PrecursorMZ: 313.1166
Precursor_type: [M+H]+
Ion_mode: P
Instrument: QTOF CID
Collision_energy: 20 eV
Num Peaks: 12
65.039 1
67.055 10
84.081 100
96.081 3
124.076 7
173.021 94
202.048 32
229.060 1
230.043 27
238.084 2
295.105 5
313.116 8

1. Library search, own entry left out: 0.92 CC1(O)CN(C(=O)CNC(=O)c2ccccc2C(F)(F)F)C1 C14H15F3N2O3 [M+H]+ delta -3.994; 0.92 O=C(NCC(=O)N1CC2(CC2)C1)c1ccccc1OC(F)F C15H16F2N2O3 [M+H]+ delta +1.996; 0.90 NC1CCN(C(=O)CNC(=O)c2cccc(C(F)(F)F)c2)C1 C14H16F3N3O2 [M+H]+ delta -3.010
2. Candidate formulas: C15H15F3N2O2 (+2.4 ppm), C11H22Cl2N4O2 (-8.5 ppm), C14H17FN2O5 (-9.1 ppm), C15H21ClN2OS (+9.6 ppm), C21H13FN2 (+9.8 ppm); 52 CHNOPSFCl formulas within 10 ppm
3. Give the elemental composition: C15H15F3N2O2
4. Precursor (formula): C15H16F3N2O2+
5. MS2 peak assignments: 295.105 C15H14F3N2O+, 230.043 C10H7F3NO2+, 202.048 C9H7F3NO+, 173.021 C8H4F3O+, 124.076 C7H10NO+, 84.081 C5H10N+, 67.055 C5H7+
6. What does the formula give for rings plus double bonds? 8
7. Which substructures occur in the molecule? amide, benzene ring, trifluoromethyl
8. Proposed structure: O=C(NCC(=O)N1CC2(CC2)C1)c1ccccc1C(F)(F)F
9. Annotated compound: N-(2-{5-azaspiro[2.3]hexan-5-yl}-2-oxoethyl)-2-(trifluoromethyl)benzamide
